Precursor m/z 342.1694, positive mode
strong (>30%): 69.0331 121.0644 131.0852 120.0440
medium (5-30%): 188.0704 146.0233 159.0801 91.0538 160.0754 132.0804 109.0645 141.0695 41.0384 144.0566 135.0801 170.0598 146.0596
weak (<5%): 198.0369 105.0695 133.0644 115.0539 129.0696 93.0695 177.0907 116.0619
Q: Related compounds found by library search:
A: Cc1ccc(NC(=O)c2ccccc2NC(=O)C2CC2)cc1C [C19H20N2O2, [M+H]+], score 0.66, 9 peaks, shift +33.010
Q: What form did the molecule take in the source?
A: [M+H]+
Q: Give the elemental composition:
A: C20H23NO4
Q: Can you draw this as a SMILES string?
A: CCOC(=O)c1ccccc1NC(=O)CCCOc1ccccc1C
Q: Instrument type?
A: Orbitrap ID-X
Q: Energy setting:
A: 60% (normalized)
